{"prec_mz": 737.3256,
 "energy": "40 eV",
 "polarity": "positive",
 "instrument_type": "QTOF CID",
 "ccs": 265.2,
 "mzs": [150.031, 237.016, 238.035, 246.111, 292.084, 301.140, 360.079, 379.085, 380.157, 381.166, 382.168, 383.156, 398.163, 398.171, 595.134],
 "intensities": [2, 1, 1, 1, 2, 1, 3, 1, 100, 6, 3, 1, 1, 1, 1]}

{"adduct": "[2M+Na]+", "formula": "C19H23N3O4", "smiles": "Cc1c(C(=O)OCC2CC=CCC2C)cnc2c1c(=O)n(C)c(=O)n2C"}
